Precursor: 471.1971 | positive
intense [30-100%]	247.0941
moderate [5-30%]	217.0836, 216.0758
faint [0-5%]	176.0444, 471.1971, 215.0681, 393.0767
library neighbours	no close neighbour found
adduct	[M+Na]+
neutral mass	448.2097
formula	C24H32O8
smiles	C=CCC12C=C(OC)C(=O)C(OC)(OC)C1C1C(C=CC)=CC2(OC)C(=O)C1(OC)OC
name	Isoasatone A
instrument	Orbitrap ID-X
collision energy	NCE 20
